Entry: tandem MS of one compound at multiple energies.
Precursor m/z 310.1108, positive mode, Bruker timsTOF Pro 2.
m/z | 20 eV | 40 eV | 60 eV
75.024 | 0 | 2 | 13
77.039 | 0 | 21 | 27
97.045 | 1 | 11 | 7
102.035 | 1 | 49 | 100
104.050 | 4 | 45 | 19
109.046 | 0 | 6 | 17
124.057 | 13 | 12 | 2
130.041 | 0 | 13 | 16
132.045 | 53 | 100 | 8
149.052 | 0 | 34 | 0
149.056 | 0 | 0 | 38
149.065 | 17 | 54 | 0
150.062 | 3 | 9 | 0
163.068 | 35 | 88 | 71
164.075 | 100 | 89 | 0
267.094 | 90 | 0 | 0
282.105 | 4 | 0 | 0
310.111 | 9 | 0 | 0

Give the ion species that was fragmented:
[M+H]+
Fragment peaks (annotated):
132.045 C8H6NO+, 109.046 C7H6F+, 97.045 C6H6F+, 77.039 C6H5+
Neutral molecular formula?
C16H12FN5O
Translate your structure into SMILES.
Cc1ccc(F)c(-n2nnnc2COc2ccccc2C#N)c1
